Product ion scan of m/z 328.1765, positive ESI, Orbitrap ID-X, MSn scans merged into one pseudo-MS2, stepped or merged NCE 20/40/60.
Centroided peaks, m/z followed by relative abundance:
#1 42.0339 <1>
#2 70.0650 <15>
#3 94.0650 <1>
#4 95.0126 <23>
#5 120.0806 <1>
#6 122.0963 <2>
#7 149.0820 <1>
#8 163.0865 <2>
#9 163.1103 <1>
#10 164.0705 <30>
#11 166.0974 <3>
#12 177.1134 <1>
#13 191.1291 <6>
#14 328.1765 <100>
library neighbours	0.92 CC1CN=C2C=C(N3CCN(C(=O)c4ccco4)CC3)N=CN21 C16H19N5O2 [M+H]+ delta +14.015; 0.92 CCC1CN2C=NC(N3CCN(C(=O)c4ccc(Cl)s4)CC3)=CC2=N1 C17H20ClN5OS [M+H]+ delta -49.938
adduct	[M+H]+
neutral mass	327.1695
formula	C17H21N5O2
fragments	164.0705 C9H10NO2+; 95.0126 C5H3O2+; 70.0650 C4H8N+
diagnostic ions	70.0650 = pyrrolinium (proline/pyrrolidine immonium)
smiles	O=C(c1ccco1)N1CCN(c2cnnc(N3CCCC3)c2)CC1
